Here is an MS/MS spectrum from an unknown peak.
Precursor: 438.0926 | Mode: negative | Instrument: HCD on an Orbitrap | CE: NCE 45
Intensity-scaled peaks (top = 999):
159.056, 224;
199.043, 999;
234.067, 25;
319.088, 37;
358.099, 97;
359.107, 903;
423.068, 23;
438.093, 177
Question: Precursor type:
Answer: [M-H]-
Question: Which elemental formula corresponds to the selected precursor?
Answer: C22H17FN3O4S-
Question: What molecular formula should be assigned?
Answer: C22H18FN3O4S
Question: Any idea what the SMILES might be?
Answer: COc1ccc(S(=O)(=O)Nc2ccc(-n3c(C)nc4ccccc4c3=O)cc2)cc1F
